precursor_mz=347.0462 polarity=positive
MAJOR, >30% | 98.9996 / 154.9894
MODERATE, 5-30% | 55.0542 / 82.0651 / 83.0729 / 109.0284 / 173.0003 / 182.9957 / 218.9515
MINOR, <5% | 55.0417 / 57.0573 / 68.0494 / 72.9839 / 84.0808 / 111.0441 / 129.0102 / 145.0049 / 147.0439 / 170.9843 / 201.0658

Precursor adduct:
[M+H]+
Possible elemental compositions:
C13H15ClN2O5S (-0.3 ppm), C9H13F3N4O3S2 (+2.3 ppm), C20H8F2N2S (+3.8 ppm); 70 CHNOPSFCl formulas within 5 ppm
Formula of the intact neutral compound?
C13H15ClN2O5S
SMILES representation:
NC(=O)C1CCCN(S(=O)(=O)c2ccc(C(=O)O)cc2Cl)C1
MS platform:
Orbitrap ID-X
Collision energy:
NCE 60%
